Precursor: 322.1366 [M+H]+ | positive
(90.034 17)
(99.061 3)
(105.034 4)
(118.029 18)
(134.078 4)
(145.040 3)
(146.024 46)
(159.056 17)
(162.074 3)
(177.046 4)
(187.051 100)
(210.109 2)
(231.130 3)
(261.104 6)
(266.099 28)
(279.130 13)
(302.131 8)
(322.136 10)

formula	C16H17F2N3O2
fragments	302.131 C16H17FN3O2+; 187.051 C10H7N2O2+; 159.056 C9H7N2O+; 134.078 C6H10F2N+; 90.034 C6H4N+
diagnostic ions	105.034 = benzoyl
groups	amide, benzene ring, piperidine
smiles	Cc1nnc(-c2ccc(C(=O)N3CCCCC3C(F)F)cc2)o1
instrument	Bruker timsTOF Pro 2
collision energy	40 eV
ccs	177.2
